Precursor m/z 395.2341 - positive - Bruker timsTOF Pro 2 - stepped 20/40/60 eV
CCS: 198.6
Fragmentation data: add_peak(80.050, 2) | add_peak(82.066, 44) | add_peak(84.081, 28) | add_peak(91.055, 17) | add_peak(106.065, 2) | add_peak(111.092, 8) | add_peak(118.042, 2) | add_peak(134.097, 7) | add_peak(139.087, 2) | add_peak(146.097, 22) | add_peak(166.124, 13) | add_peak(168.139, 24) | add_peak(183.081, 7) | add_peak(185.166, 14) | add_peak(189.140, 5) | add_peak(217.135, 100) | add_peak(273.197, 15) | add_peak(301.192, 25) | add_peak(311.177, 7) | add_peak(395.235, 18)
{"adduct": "[M+H]+", "formula": "C24H30N2O3", "smiles": "CC(C)CC(=O)N1CCC(NC(=O)C(Oc2ccccc2)c2ccccc2)CC1"}
